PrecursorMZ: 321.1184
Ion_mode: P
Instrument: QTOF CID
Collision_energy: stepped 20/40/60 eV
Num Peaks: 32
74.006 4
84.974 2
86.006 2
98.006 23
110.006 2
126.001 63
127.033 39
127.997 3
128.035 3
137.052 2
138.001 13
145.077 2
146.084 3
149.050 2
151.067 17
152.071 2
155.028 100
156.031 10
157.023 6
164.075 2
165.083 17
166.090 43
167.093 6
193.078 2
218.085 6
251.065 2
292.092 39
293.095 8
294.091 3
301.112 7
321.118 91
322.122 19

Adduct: [M+H]+
Neutral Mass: 320.1107
Formula: C15H17FN4OS
Fragments: 166.090 C9H11FN2+, 155.028 C6H7N2OS+, 126.001 C5H4NOS+
Smiles: CN1CCN(C(=O)c2csc(CCN)n2)c2ccc(F)cc21
